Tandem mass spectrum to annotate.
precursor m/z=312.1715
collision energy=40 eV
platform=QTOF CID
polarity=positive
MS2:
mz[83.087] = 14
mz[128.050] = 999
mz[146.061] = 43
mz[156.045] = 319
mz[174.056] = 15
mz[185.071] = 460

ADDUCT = [M+H]+
NEUTRAL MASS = 311.1634
PRECURSOR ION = C18H22N3O2+
FRAGMENTS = 185.071 C11H9N2O+; 156.045 C10H6NO+; 128.050 C9H6N+
FORMULA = C18H21N3O2
RDBE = 10
GROUPS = amide, benzene ring, pyridine
SMILES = O=C(CNC(=O)c1ccc2ccccc2n1)NC1CCCCC1
